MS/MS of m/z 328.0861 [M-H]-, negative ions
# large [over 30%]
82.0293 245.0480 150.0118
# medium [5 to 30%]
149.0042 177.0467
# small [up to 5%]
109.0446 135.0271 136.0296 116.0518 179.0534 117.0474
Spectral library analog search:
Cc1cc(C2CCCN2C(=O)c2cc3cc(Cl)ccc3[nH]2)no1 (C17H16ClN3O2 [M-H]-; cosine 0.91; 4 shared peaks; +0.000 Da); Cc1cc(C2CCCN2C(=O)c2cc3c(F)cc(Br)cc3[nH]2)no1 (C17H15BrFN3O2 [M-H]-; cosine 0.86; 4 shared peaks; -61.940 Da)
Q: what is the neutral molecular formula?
C17H16ClN3O2
Determine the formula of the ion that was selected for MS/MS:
C17H15ClN3O2-
Which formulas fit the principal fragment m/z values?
245.0480 C13H10ClN2O-, 150.0118 C8H5ClN-, 149.0042 C8H4ClN-, 82.0293 C4H4NO-
Molecular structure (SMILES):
Cc1cc(C2CCCN2C(=O)c2[nH]c3ccccc3c2Cl)no1
MS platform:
Bruker timsTOF Pro 2
Which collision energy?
40 eV
CCS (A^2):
176.1
